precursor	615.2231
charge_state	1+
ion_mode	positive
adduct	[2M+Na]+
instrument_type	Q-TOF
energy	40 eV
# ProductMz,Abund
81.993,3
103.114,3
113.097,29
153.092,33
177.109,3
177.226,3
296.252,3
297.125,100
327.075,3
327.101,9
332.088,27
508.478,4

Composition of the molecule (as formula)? C17H16N2O3. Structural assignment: COc1ccc(-c2nnc(COc3cccc(C)c3)o2)cc1.
